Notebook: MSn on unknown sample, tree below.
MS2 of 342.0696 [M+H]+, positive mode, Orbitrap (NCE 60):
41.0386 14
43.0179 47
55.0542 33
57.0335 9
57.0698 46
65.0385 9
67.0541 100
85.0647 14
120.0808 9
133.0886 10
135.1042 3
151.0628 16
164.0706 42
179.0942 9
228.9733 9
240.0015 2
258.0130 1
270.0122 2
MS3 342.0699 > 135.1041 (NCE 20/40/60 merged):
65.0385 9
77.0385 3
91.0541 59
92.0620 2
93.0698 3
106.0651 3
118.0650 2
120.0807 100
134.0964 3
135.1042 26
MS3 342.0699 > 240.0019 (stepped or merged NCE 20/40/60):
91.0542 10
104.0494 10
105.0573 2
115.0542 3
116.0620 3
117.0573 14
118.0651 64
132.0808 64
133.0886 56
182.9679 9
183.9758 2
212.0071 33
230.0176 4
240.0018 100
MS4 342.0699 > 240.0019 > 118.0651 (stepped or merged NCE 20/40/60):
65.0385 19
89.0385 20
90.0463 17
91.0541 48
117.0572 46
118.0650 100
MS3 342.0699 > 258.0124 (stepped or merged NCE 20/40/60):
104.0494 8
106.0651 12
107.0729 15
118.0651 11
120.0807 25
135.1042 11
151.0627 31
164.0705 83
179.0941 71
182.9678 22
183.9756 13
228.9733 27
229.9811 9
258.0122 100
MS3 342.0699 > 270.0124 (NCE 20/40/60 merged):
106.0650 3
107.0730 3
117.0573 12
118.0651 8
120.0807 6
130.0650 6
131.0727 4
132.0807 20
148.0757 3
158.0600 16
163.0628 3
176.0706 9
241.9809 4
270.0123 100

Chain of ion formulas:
C15H21BrNO3+ -(C6H8BrO3)-> C9H13N+
C15H21BrNO3+ -(C5H10O2)-> C10H11BrNO+
C15H21BrNO3+ -(C5H8O)-> C10H13BrNO2+
C15H21BrNO3+ -(C4H8O)-> C11H13BrNO2+
State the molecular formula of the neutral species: C15H20BrNO3. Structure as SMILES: CCN(c1cc(Br)cc(C(=O)O)c1C)C1CCOCC1.
